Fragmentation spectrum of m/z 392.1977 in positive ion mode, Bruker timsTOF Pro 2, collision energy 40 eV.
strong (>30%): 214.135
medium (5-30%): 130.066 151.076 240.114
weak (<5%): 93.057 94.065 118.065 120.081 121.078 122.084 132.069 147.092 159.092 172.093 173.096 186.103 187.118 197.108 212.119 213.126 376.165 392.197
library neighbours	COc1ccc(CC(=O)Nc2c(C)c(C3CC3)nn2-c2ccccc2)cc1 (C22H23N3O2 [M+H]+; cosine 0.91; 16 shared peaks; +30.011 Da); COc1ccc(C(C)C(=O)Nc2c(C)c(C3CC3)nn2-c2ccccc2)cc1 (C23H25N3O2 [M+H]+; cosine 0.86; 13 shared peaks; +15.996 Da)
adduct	[M+H]+
formula	C23H25N3O3
fragments	240.114 C14H14N3O+, 214.135 C13H16N3+, 151.076 C9H11O2+
smiles	COc1ccc(CC(=O)Nc2c(C)c(C3CC3)nn2-c2ccccc2)cc1OC
